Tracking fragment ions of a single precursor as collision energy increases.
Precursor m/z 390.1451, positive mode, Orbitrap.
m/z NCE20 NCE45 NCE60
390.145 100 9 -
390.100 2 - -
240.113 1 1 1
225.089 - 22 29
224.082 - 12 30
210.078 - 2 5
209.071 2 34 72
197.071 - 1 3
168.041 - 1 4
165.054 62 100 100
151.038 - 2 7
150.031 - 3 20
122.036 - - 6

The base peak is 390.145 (C22H20N3O4+) when the collision energy is low and 165.054 (C9H9O3+) when it is high.
adduct: [M+H]+
fragments: 224.082 C13H10N3O+, 209.071 C13H9N2O+, 165.054 C9H9O3+
formula: C22H19N3O4
smiles: O(C)c1cccc(OC)c1C(=O)NCc1ccc(-c2nc3ncccc3o2)cc1
